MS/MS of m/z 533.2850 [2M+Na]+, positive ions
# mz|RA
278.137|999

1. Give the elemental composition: C13H21NO4
2. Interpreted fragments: 278.137 C13H21NNaO4+
3. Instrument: Bruker timsTOF Pro 2
4. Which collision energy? 20 eV
5. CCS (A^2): 223.4
